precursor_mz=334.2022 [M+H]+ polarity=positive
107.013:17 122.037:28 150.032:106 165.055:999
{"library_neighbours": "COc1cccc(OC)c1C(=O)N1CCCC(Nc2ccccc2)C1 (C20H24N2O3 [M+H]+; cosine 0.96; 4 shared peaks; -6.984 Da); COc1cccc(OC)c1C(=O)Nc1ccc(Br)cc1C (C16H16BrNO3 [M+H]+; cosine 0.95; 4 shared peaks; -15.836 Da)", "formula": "C19H27NO4", "fragments": "165.055 C9H9O3+, 150.032 C8H6O3+", "smiles": "COc1cccc(OC)c1C(=O)N1CCCC1C1CCCCC1O", "instrument": "Bruker timsTOF Pro 2", "collision_energy": "40 eV", "ccs": "174.9"}
